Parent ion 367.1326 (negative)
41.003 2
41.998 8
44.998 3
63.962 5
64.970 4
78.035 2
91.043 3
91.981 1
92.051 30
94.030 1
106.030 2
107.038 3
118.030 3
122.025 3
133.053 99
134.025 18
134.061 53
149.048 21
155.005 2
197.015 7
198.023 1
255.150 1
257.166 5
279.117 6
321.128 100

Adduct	[M+HCOO]-
Formula	C16H22N2O3S
Fragments	321.128 C16H21N2O3S-; 134.061 C8H8NO-; 133.053 C8H7NO-
Smiles	c1cc(S(=O)(=O)NCC2CC3CCC2C3)ccc1NC(C)=O
Instrument	Orbitrap ID-X, MSn scans merged into one pseudo-MS2
Collision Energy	merged NCE 15/20/40/60
